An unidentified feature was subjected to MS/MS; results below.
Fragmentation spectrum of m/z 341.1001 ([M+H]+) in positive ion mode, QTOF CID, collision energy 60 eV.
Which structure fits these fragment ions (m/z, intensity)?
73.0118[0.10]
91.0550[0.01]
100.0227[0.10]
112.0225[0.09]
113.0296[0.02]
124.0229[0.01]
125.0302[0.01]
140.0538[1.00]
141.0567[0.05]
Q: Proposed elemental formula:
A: C15H20N2O3S2
Q: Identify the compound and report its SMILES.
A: COc1ccc(C)cc1S(=O)(=O)NC(C)(C)c1nc(C)cs1
